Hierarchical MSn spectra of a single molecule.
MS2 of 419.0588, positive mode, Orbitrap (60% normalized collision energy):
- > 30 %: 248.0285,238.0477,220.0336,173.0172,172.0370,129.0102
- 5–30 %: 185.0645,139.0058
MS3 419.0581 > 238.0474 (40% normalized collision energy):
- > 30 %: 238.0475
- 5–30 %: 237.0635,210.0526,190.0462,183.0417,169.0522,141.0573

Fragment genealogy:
C19H12BClF3N2O3+ -(C7H5BClNO2)-> C12H7F3NO+
- What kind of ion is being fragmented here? [M+H-H2O]+
- Elemental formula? C19H13BClF3N2O4
- Assigned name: HSL-IN-1
- SMILES: O=C(Nc1ccc(Cl)cc1B(O)O)c1ccc(Oc2ccc(C(F)(F)F)cc2)nc1
